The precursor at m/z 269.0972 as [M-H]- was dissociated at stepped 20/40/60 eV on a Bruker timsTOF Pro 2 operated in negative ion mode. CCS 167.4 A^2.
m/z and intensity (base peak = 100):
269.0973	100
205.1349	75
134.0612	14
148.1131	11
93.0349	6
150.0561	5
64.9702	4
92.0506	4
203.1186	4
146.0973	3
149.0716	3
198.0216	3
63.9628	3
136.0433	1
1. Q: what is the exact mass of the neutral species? 270.1038
2. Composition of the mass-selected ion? C12H17N2O3S-
3. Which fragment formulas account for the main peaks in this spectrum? 134.0612 C8H8NO-; 92.0506 C6H6N-; 64.9702 HO2S-
4. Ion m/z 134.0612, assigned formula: C8H8NO-
5. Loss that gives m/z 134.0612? C4H9NO2S
6. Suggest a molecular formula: C12H18N2O3S
7. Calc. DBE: 5
8. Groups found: amide; sulfonamide; benzene ring
9. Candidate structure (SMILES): c1cc(C(=O)NC)ccc1S(=O)(=O)NCC(C)C
